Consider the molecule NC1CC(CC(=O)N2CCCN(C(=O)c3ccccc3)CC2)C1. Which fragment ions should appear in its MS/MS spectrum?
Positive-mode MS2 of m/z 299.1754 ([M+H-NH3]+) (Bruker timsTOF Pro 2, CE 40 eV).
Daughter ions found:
#Mass, I(rel), ion
84.0809, 0.20, C5H10N+
105.0345, 1.00, C7H5O+
127.0524, 0.31, 
205.1328, 0.48, C12H17N2O+
231.1095, 0.73, 
Ion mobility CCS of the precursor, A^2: 171.8
